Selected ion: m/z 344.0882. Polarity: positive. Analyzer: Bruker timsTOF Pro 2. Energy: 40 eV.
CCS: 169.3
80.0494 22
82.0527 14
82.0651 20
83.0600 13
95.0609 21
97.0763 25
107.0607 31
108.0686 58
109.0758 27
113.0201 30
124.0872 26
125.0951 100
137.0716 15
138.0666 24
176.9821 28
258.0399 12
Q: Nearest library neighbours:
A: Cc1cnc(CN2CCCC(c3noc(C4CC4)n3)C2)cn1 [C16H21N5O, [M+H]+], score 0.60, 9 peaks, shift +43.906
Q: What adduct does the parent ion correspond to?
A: [M+H]+
Q: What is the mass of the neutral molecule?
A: 343.0802
Q: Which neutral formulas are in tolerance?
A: C14H15F2N3O3S (+2.1 ppm), C12H19ClFNO7 (-7.2 ppm), C12H23FNO3PS2 (-9.3 ppm), C19H15ClFNO2 (+9.9 ppm); 92 CHNOPSFCl formulas within 10 ppm
Q: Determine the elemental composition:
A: C14H15F2N3O3S
Q: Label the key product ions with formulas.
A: 113.0201 C6H3F2+; 108.0686 C6H8N2+; 107.0607 C6H7N2+
Q: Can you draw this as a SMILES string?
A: C1CC(c2noc(C)n2)CCN1S(=O)(=O)c1ccc(F)c(F)c1
